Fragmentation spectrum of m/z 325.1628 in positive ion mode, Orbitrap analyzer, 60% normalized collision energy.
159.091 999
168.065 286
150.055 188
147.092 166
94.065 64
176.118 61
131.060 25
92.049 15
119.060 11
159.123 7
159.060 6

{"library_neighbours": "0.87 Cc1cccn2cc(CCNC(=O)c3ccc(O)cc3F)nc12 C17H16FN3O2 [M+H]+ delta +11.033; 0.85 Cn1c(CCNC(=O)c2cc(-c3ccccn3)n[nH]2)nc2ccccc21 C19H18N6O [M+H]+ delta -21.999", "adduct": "[M+Na]+", "formula": "C16H22N4O2", "fragments": "159.091 C10H11N2+, 147.092 C9H11N2+, 94.065 C6H8N+"}
